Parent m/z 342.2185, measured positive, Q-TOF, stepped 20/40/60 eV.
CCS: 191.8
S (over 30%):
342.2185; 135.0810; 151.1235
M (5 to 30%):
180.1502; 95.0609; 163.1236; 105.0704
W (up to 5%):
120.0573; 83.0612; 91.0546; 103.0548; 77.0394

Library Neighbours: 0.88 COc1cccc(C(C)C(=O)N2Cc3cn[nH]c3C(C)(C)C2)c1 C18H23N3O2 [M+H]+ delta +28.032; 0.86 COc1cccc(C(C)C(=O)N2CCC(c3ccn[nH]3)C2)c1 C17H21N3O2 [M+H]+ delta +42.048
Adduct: [M+H]+
Neutral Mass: 341.2103
Formula: C20H27N3O2
Fragments: 180.1502 C10H18N3+, 151.1235 C9H15N2+, 135.0810 C9H11O+
Name: 1-[3,3-dimethyl-4-(1-methyl-1H-pyrazol-4-yl)pyrrolidin-1-yl]-2-(3-methoxy-4-methylphenyl)ethan-1-one
Smiles: COc1cc(CC(=O)N2CC(c3cnn(C)c3)C(C)(C)C2)ccc1C
